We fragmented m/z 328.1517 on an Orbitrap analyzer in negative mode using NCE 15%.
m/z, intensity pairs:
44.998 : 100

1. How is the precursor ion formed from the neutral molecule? [M+HCOO]-
2. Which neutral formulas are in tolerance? C13H27ClFNS (-0.6 ppm), C13H21N3O4 (+1.0 ppm), C14H17N7 (-3.7 ppm), C11H26NO5P (-4.8 ppm); 8 CHNOPSFCl formulas within 5 ppm
3. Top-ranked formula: C13H21N3O4
4. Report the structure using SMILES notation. C1CCC(C(=O)N2CCN(C(=O)COC)CC2)NC1=O
